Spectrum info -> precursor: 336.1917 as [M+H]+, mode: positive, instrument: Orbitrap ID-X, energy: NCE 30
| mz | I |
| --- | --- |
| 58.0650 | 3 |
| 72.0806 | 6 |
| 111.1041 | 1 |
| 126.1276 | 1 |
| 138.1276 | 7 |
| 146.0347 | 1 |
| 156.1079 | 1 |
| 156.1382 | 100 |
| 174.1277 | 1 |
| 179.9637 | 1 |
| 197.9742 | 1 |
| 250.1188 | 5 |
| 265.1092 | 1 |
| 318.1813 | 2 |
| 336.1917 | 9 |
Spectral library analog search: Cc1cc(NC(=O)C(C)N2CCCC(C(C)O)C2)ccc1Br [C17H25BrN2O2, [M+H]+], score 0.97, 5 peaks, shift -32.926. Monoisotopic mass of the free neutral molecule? 335.1845. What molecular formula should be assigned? C17H25N3O4. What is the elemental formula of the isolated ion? C17H26N3O4+. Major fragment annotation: 156.1382 C9H18NO+; 138.1276 C9H16N+; 72.0806 C4H10N+. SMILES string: Cc1c(NC(=O)C(C)N2CCCC(C(C)O)C2)cccc1[N+](=O)[O-].
